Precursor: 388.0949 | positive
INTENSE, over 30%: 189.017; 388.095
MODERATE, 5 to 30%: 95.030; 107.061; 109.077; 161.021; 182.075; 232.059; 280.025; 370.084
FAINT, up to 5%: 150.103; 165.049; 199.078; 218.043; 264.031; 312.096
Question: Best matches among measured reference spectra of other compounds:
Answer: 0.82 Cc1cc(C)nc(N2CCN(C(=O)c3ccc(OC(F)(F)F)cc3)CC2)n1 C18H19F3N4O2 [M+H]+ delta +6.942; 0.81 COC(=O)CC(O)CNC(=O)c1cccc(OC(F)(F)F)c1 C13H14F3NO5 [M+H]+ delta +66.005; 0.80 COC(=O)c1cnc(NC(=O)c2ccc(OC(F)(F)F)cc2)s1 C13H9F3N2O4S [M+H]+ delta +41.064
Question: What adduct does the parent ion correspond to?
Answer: [M+H]+
Question: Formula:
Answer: C16H16F3N3O3S
Question: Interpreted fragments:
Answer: 370.084 C16H15F3N3O2S+, 182.075 C8H12N3S+, 161.021 C7H4F3O+
Question: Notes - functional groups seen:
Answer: amide, benzene ring, pyrazole, trifluoromethyl
Question: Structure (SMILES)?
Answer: Cn1cc(C2CS(=O)CCN2C(=O)c2ccc(OC(F)(F)F)cc2)cn1
Question: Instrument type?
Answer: Bruker timsTOF Pro 2
Question: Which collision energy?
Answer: stepped 20/40/60 eV
Question: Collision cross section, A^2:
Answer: 193.8
